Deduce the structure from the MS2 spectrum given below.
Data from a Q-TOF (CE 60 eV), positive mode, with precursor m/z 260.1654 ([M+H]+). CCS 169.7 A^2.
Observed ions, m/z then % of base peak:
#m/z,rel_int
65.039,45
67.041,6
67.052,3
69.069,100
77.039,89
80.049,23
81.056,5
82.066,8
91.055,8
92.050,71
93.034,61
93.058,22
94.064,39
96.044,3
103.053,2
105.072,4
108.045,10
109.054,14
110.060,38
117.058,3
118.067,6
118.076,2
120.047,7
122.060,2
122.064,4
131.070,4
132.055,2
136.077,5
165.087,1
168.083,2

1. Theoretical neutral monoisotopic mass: 259.1572
2. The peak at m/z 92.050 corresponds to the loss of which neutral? C10H16O2
3. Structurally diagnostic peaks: 77.039 = phenyl
4. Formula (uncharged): C16H21NO2
5. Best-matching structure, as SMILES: O=C(Nc1ccc(OCC2CC2)cc1)C1CCCC1
6. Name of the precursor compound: N-[4-(cyclopropylmethoxy)phenyl]cyclopentanecarboxamide
